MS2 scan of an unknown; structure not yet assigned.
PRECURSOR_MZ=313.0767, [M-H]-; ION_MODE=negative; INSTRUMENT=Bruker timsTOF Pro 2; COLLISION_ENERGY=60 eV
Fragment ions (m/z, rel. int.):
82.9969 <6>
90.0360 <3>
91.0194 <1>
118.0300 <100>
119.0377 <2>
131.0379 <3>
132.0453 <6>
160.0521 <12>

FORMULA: C15H14N4O2S
SMILES: O=C(COc1cccc(-c2nnc[nH]2)c1)NCc1cccs1
